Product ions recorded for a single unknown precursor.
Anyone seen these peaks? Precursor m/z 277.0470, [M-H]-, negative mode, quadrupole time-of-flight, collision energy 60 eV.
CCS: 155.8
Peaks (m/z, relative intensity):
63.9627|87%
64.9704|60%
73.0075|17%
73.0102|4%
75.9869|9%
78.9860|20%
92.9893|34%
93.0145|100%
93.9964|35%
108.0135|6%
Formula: C10H12F2N2O3S
Smiles: CNS(=O)(=O)CCNC(=O)c1ccc(F)cc1F
Name: 2,4-difluoro-N-[2-(methylsulfamoyl)ethyl]benzamide
